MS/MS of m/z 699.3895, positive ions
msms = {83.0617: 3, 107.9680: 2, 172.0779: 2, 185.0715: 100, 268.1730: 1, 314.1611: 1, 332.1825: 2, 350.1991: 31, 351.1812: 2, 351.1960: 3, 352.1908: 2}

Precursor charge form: [2M+H]+. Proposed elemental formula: C20H23N5O. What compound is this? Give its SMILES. Cc1cc(C(=O)N2CCC(c3c[nH]nc3C)CC2)ccc1-n1cccn1. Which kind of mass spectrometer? Bruker timsTOF Pro 2. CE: 60 eV. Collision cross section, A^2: 268.6.
